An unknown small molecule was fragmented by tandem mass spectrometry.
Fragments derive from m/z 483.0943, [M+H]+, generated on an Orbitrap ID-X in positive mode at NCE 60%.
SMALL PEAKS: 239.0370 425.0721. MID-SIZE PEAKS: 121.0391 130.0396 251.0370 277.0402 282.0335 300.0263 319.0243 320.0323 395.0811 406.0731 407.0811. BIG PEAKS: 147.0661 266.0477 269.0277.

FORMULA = C23H14ClF3N6O
NAME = Seletalisib
SMILES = [O-][n+]1cccc(-c2nc3c(Cl)cccc3cc2C(Nc2ncnc3cccnc23)C(F)(F)F)c1
